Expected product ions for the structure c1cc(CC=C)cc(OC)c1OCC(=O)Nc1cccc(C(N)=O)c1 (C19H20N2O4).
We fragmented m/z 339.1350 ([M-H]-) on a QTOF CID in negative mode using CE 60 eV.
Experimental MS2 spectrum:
m/z Intensität
121.0297 13
147.0452 15
148.0531 100
175.0501 2
223.1004 3
Collision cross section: 188.9
